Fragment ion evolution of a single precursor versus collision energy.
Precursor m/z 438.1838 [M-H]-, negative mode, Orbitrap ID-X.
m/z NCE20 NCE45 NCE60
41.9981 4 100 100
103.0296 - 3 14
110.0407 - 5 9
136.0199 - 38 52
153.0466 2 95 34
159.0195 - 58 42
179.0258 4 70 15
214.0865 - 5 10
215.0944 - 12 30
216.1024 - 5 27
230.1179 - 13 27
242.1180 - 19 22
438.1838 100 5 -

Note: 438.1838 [C24H25FN3O4-] is the top peak at low CE, replaced by 41.9981 [CNO-] once the energy is high.
Fragments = 242.1180 C15H16NO2-; 230.1179 C14H16NO2-; 216.1024 C13H14NO2-; 215.0944 C13H13NO2-; 179.0258 C8H4FN2O2-; 159.0195 C8H3N2O2-; 153.0466 C7H6FN2O-; 136.0199 C7H3FNO-
Formula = C24H26FN3O4
Smiles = CC1c2cc3c(cc2C2(CCCC2)CN1C(=O)Nc1ccc(F)c(C(N)=O)c1)OCCO3
